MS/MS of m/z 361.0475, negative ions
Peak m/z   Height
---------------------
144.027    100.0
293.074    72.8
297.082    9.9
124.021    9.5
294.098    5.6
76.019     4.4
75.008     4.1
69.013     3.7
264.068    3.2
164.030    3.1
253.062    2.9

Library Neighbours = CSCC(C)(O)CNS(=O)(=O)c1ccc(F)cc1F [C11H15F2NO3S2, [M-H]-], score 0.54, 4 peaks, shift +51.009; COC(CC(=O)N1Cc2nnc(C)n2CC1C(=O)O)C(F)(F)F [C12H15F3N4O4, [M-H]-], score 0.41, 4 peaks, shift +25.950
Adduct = [M-H]-
Candidate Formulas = C14H13F3N2O4S (-0.1 ppm), C17H7FN6O3 (-4.4 ppm), C17H15ClF4S (+7.9 ppm); 155 CHNOPSFCl formulas within 10 ppm
Formula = C14H13F3N2O4S
Groups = sulfone; methoxy; benzene ring; trifluoromethyl
Smiles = COc1ccccc1-c1noc(C2CS(=O)(=O)CC2C(F)(F)F)n1
Name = 3-[3-(2-methoxyphenyl)-1,2,4-oxadiazol-5-yl]-4-(trifluoromethyl)-1lambda6-thiolane-1,1-dione
Instrument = Bruker timsTOF Pro 2
Collision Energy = 20/40/60 eV combined
Ccs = 173.9
